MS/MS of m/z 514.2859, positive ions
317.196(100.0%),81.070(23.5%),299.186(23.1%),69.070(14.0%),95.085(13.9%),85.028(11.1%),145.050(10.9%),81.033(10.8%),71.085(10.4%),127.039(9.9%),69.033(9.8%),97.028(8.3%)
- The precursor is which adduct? [M+NH4]+
- Neutral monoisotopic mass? 496.2520
- Which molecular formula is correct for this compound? C22H40O12
- Superclass/class: Saccharolipids
- Structure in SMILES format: CC(C)CCCCCCC(=O)OCC1OC(OC2OC(CO)C(O)C(O)C2O)C(O)C(O)C1O
- Instrument: Orbitrap ID-X, MSn scans merged into one pseudo-MS2
- Which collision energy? NCE 15/20/40/60 merged
